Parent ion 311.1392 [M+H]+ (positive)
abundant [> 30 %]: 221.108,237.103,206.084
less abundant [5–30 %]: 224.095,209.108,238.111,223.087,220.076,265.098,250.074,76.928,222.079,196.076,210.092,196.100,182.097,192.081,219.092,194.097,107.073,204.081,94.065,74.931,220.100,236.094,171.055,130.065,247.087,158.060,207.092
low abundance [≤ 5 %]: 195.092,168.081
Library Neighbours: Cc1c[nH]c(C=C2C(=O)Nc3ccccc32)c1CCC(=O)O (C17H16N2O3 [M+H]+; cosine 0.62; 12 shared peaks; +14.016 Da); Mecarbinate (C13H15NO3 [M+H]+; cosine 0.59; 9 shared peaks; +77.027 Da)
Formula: C18H18N2O3
Fragments: 238.111 C15H14N2O+; 237.103 C15H13N2O+; 224.095 C14H12N2O+; 223.087 C14H11N2O+; 221.108 C15H13N2+; 220.076 C15H10NO+; 209.108 C14H13N2+; 206.084 C14H10N2+
Smiles: CCOC(=O)c1c(C)[nH]c(C=C2C(=O)Nc3ccccc32)c1C
Name: VEGF Receptor 2 Kinase Inhibitor I
Instrument: Orbitrap ID-X
Collision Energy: 60% (normalized)
